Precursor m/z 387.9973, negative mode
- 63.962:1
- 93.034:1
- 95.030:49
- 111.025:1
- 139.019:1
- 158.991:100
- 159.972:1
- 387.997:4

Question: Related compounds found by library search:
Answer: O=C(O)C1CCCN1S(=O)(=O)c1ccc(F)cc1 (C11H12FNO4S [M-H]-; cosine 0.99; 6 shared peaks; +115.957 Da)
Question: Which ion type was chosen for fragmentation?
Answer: [M-H]-
Question: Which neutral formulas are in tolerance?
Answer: C11H5F2N5O9 (-2.5 ppm), C16H14Cl2FNO3S (-2.5 ppm), C10H11F3N3O6PS (-3.2 ppm), C15H5F2N5O4S (+4.0 ppm); 98 CHNOPSFCl formulas within 5 ppm
Question: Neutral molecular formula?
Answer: C16H14Cl2FNO3S
Question: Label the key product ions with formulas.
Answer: 95.030 C6H4F-
Question: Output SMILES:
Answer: O=C(CCCS(=O)(=O)c1ccc(F)cc1)Nc1cccc(Cl)c1Cl
Question: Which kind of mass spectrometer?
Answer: Orbitrap ID-X
Question: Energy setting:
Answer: stepped or merged NCE 20/30/60
